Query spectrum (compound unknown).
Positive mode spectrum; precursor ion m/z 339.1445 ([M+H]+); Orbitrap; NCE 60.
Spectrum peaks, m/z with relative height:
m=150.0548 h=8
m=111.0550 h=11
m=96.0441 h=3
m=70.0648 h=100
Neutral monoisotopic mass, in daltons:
338.1379
Which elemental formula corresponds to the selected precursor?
C18H19N4O3+
Assigned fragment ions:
111.0550 C5H7N2O+, 70.0648 C4H8N+
Hallmark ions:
70.0648 = pyrrolinium (proline/pyrrolidine immonium)
Formula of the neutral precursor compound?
C18H18N4O3
Groups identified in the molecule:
amide, benzene ring, pyrrolidine
2D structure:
Cc1ccc(OC2CCN(C(=O)Cc3noc4ccccc34)C2)nn1
